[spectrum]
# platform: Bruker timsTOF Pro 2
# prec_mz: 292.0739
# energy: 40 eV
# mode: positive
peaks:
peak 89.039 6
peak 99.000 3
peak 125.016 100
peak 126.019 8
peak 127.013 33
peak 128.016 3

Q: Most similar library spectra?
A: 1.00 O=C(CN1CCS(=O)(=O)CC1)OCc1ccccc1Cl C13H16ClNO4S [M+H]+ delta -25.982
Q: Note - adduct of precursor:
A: [M+H]+
Q: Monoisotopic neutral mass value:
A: 291.0662
Q: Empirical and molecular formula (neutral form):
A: C15H14ClNO3
Q: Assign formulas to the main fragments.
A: 125.016 C7H6Cl+, 89.039 C7H5+
Q: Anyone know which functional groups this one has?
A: ester; benzene ring; pyridine; aryl chloride
Q: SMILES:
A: CCOc1ncccc1C(=O)OCc1ccc(Cl)cc1
Q: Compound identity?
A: (4-chlorophenyl)methyl 2-ethoxypyridine-3-carboxylate
